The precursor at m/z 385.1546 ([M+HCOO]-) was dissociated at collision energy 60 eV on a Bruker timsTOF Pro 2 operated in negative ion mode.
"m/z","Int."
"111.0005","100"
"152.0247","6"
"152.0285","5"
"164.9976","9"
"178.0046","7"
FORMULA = C17H25ClN2O3
FRAGMENTS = 178.0046 C9H5ClNO-, 152.0285 C8H7ClN-, 111.0005 C6H4Cl-
GROUPS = methoxy; urea; benzene ring; aryl chloride
SMILES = COCC(NC(=O)NC1CCOC(C)(C)C1)c1ccc(Cl)cc1
